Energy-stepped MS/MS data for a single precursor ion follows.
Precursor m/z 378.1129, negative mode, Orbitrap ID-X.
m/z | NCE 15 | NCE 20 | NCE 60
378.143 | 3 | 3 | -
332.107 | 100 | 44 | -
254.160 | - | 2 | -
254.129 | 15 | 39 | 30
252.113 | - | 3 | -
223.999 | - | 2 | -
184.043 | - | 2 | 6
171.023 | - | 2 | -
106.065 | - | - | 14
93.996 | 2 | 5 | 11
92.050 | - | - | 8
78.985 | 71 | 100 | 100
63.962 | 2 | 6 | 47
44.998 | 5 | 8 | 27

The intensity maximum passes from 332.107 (C16H18N3O3S-) at low energy to 78.985 (CH3O2S-) at high energy.
Q: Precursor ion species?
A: [M+HCOO]-
Q: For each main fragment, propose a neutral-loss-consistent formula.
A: 332.107 C16H18N3O3S-, 254.129 C15H16N3O-, 93.996 CH4NO2S-, 78.985 CH3O2S-, 63.962 O2S-
Q: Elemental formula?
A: C16H19N3O3S
Q: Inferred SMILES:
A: Cc1ccc(N(CC(=O)NCc2ccncc2)S(C)(=O)=O)cc1
Q: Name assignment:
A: 2-[4-methyl(methylsulfonyl)anilino]-N-(4-pyridinylmethyl)acetamide
